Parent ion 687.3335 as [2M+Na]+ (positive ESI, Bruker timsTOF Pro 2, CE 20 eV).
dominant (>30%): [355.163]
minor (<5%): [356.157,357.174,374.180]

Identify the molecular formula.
C16H23F3N2O2
